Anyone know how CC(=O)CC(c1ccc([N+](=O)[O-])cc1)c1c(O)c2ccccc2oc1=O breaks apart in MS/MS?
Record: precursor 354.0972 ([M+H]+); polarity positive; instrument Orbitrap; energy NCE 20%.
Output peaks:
**large (> 30 %)** 163.0390
**medium (5–30 %)** 192.0655 296.0555
**small (≤ 5 %)** 354.0970
